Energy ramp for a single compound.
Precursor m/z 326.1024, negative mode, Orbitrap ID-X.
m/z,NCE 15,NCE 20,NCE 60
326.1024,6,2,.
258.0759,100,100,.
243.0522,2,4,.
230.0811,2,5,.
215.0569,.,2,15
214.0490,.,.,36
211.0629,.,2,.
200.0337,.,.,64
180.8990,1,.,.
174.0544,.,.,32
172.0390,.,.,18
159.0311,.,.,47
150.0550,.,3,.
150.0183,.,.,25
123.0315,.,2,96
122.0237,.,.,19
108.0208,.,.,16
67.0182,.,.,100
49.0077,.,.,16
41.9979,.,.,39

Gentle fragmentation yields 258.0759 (C14H12NO4-) as the main ion, while stronger fragmentation makes 67.0182 (C4H3O-) the main ion.
adduct	[M-H]-
formula	C18H17NO5
smiles	COc1ccc(C(=O)NCC(O)(c2ccoc2)c2ccco2)cc1
